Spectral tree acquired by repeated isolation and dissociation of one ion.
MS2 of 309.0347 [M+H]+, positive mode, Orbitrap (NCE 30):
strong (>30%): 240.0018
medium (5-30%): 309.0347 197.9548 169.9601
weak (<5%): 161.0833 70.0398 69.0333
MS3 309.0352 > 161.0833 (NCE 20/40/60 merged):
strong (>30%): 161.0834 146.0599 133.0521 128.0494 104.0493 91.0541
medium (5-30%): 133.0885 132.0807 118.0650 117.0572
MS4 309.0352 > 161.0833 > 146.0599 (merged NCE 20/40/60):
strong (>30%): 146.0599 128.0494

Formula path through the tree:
C12H14BrN4O+ -(C2H3BrN3)-> C10H11NO+ -(CH3)-> C9H8NO+
FORMULA: C12H13BrN4O
SMILES: CC(Cn1cncn1)C(=O)Nc1ccc(Br)cc1
